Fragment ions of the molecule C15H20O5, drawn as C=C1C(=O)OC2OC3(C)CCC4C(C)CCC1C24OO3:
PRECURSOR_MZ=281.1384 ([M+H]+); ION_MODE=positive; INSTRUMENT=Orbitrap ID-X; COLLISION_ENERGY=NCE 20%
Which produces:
m_z:245.1171 | h:100.0 / m_z:159.0802 | h:96.1 / m_z:131.0853 | h:93.8 / m_z:199.1116 | h:89.6 / m_z:217.1224 | h:82.1 / m_z:177.0909 | h:81.8 / m_z:227.1069 | h:69.4 / m_z:263.1277 | h:65.3 / m_z:171.1164 | h:61.5 / m_z:187.0751 | h:58.1 / m_z:203.1066 | h:49.9 / m_z:189.1271 | h:42.5
